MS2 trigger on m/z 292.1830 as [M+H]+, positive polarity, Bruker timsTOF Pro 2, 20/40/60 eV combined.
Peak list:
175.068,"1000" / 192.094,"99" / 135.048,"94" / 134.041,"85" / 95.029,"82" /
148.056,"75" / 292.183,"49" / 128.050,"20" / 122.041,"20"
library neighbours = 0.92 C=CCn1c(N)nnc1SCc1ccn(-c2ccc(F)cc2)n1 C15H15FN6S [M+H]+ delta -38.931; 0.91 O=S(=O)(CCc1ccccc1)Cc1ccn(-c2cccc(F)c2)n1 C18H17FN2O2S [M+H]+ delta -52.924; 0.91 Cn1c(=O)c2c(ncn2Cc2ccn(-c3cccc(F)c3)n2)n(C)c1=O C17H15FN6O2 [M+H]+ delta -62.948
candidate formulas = C13H23F2N3O2 (-0.4 ppm), C14H27FNO2P (-2.1 ppm), C16H22FN3O (+3.5 ppm), C16H25N3S (-4.1 ppm), C13H26FN3OS (-8.0 ppm); 11 CHNOPSFCl formulas within 10 ppm
formula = C16H22FN3O
groups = alcohol, secondary amine, benzene ring, pyrazole, aryl fluoride
smiles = c1(F)cccc(-n2ccc(CNC(CC)(CC)CO)n2)c1
